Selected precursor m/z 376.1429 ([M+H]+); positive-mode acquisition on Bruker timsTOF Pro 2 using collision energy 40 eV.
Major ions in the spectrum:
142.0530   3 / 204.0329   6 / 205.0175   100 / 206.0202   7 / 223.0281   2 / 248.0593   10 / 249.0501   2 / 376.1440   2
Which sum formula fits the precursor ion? C19H23ClN3O3+. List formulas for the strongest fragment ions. 248.0593 C12H11ClN3O+, 205.0175 C10H6ClN2O+, 204.0329 C10H7ClN3+. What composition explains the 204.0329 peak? C10H7ClN3+. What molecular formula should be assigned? C19H22ClN3O3. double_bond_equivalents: 10. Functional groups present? amide, benzene ring, pyrazole, aryl chloride. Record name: 11-[1-(2-chlorophenyl)-1H-pyrazole-3-carbonyl]-3,8-dioxa-11-azaspiro[5.6]dodecane. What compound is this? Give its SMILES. O=C(c1ccn(-c2ccccc2Cl)n1)N1CCOCC2(CCOCC2)C1.
